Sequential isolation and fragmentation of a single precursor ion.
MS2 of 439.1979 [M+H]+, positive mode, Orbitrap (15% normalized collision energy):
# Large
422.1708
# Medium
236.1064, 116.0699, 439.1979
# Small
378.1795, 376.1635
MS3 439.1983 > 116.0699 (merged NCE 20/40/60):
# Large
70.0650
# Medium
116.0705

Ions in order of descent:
C23H27N4O5+ -(C18H17N3O3)-> C5H10NO2+
formula: C23H26N4O5
smiles: NC(=O)NCCCC(NC(=O)Cn1ccc2ccc(OCc3ccccc3)cc21)C(=O)O
name: EiM08-12174
